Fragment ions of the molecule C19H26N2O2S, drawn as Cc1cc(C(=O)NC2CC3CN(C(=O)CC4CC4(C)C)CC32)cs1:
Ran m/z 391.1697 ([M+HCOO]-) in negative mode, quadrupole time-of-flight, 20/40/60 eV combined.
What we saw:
345.1636 | 1.00 / 235.0901 | 0.57 / 97.0109 | 0.18 / 166.1248 | 0.03 / 166.0327 | 0.03
